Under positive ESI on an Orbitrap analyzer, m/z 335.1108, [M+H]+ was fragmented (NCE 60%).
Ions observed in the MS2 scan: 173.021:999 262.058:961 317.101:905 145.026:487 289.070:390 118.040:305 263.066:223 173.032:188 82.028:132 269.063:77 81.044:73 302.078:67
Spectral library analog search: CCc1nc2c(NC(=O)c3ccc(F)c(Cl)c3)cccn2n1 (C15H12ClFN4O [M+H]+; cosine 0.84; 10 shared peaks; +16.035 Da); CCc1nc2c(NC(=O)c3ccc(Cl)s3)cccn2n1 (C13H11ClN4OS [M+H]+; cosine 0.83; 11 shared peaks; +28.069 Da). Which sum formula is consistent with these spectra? C16H13F3N4O. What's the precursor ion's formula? C16H14F3N4O+. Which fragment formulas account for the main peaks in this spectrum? 317.101 C16H12F3N4+; 289.070 C14H8F3N4+; 173.021 C8H4F3O+; 145.026 C7H4F3+; 118.040 C6H4N3+. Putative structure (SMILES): CCc1nc2c(NC(=O)c3ccc(C(F)(F)F)cc3)cccn2n1. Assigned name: N-{2-ETHYL-[1,2,4]TRIAZOLO[1,5-A]PYRIDIN-8-YL}-4-(TRIFLUOROMETHYL)BENZAMIDE.
